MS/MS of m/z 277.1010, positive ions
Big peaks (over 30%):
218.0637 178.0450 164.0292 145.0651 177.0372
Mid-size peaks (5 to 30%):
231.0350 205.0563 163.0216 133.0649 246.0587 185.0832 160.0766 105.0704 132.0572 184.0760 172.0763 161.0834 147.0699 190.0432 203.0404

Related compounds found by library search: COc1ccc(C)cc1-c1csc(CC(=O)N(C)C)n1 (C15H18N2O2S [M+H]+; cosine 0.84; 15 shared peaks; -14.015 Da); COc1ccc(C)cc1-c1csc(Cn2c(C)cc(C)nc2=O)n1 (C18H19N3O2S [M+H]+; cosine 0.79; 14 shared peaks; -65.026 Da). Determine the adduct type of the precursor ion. [M+H]+. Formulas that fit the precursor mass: C22H12 (-0.6 ppm), C14H16N2O2S (+1.7 ppm), C11H14F6O (-4.2 ppm), C12H21O3PS (-4.3 ppm), C8H18F2N2O4S (-6.6 ppm); 36 CHNOPSFCl formulas within 10 ppm. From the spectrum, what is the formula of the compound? C14H16N2O2S. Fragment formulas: 246.0587 C13H12NO2S+; 231.0350 C12H9NO2S+; 218.0637 C12H12NOS+; 205.0563 C11H11NOS+; 203.0404 C11H9NOS+; 105.0704 C8H9+. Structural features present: amide, methoxy, benzene ring, thiazole. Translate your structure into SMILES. c1(CC(=O)NC)nc(-c2ccc(C)cc2OC)cs1. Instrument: Bruker timsTOF Pro 2. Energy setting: 40 eV. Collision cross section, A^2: 162.0.
